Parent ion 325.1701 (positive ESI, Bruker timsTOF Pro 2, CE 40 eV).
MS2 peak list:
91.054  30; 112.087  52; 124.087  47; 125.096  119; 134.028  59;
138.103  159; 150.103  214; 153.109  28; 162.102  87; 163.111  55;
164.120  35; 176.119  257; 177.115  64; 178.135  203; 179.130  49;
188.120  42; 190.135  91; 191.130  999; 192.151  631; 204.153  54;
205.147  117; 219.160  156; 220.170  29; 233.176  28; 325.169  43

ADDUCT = [M+H]+
CANDIDATE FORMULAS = C23H20N2 (+0.5 ppm), C15H24N4O2S (+2.5 ppm), C11H24N4O7 (-5.2 ppm), C18H26FO2P (-8.1 ppm), C12H20N8O3 (-9.3 ppm); 32 CHNOPSFCl formulas within 10 ppm
FORMULA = C15H24N4O2S
NAME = 5-[(3R,4R)-1-(cyclopropanesulfonyl)-4-cyclopropylpyrrolidin-3-yl]-3-(propan-2-yl)-1H-1,2,4-triazole
SMILES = CC(C)c1n[nH]c(C2CN(S(=O)(=O)C3CC3)CC2C2CC2)n1
